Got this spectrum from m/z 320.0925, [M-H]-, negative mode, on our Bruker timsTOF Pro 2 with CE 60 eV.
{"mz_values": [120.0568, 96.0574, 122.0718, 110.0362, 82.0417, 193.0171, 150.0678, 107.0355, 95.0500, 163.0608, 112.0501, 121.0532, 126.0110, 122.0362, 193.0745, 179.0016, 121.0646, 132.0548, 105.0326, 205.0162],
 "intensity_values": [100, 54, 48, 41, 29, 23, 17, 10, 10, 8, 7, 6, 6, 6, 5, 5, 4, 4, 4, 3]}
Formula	C14H16ClN5O2
Smiles	Cc1n[nH]c(C2OCCC2NC(=O)c2cncc(Cl)c2C)n1
Name	5-chloro-4-methyl-N-[(2R,3S)-2-(3-methyl-1H-1,2,4-triazol-5-yl)oxolan-3-yl]pyridine-3-carboxamide
